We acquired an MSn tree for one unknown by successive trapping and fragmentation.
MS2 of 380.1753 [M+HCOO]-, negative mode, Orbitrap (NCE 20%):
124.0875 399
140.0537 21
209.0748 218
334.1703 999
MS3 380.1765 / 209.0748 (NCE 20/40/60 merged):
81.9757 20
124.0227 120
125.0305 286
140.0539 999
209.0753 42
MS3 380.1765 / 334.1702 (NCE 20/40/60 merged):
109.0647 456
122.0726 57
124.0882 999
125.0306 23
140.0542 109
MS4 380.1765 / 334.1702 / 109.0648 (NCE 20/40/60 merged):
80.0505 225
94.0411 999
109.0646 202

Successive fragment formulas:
C17H26N5O3S-, minus C7H13N3O2 gives C10H13N2OS-
C17H26N5O3S-, minus CH2O2 gives C16H24N5OS-, minus C11H17N2OS gives C5H7N3-
1. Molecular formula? C16H25N5OS
2. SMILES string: CCc1cc(NC(=O)NC(C)c2nc(C(C)(C)C)cs2)n(C)n1
3. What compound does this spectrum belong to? 1-[1-(4-tert-butyl-1,3-thiazol-2-yl)ethyl]-3-(3-ethyl-1-methyl-1H-pyrazol-5-yl)urea
